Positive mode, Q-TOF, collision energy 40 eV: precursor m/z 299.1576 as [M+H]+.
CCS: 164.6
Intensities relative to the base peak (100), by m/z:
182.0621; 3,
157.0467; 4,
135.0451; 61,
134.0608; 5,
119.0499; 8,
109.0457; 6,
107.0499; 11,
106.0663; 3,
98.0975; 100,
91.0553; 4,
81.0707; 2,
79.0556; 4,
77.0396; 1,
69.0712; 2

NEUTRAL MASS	298.1493
PRECURSOR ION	C15H21F2N2O2+
FORMULA	C15H20F2N2O2
SMILES	CC1(NC(=O)Cc2ccccc2OC(F)F)CCNCC1
